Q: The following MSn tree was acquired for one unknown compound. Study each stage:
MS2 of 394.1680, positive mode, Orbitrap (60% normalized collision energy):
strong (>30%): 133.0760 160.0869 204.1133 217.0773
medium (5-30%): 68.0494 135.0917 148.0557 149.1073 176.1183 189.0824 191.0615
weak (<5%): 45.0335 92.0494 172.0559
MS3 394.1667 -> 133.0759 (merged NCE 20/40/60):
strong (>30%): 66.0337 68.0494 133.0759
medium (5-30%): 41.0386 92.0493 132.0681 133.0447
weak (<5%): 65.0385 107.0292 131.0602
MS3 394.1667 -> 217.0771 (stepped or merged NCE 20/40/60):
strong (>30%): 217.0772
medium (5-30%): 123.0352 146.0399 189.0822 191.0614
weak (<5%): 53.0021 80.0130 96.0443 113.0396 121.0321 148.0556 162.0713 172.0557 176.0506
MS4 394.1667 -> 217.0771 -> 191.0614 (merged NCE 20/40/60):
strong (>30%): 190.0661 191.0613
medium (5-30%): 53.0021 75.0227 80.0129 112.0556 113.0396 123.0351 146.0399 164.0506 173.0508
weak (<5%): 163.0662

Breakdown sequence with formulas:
C21H21FN5O2+ -(C13H12FN3O2)-> C8H9N2+
C21H21FN5O2+ -(C9H11N3O)-> C12H10FN2O+ -(C2H2)-> C10H8FN2O+
So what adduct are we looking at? [M+H]+. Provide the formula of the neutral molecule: C21H20FN5O2. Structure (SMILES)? Cc1cc(C(=O)NCCn2nc(-c3ccc(F)cc3)ccc2=O)nc(C2CC2)n1.
